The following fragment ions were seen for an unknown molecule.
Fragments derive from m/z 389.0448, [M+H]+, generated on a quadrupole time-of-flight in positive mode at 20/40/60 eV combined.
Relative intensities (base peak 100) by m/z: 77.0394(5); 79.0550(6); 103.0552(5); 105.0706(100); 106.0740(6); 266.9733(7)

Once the [M+H]+ adduct is accounted for, M = 389.0448 - 1.0073 = 388.0375 Da.
10 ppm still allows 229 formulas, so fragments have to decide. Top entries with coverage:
C17H10ClFN4O4 +0.2 ppm, 100%
C10H9F5N6O3S -0.5 ppm, 100%
C9H12Cl2F2N8O3 -0.6 ppm, 100%
C16H10FN4O5P +0.6 ppm, 100%
C19H14Cl2N2O3 -1.6 ppm, 100%
Tied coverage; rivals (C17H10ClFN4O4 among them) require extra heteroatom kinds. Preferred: C19H14Cl2N2O3, -1.6 ppm, RDBE 13.
Assigned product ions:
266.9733 C11H5Cl2N2O2+, loss of C8H10O
105.0706 C8H9+, loss of C11H6Cl2N2O3
103.0552 C8H7+, loss of C11H8Cl2N2O3
79.0550 C6H7+, loss of C13H8Cl2N2O3
77.0394 C6H5+, loss of C13H10Cl2N2O3; phenyl
Structural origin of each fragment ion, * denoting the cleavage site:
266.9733 *C(=O)c1ccccc1-n1ncc(Cl)c(Cl)c1=O
105.0706 *Cc1cccc(C)c1
103.0552 *Cc1cccc(C)c1
Assigned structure Cc1cccc(COC(=O)c2ccccc2-n2ncc(Cl)c(Cl)c2=O)c1; molecular formula C19H14Cl2N2O3.
